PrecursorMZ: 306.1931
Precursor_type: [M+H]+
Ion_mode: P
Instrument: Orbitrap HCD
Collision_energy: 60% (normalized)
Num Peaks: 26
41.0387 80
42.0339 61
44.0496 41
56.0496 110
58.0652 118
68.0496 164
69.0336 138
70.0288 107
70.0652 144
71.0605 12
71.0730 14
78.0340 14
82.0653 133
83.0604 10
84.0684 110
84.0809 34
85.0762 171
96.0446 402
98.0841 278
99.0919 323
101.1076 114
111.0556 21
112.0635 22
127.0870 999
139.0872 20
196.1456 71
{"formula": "C15H23N5O2", "smiles": "Cc1ccc(OC2CCN(C(=O)N3CCN(C)CC3)C2)nn1"}
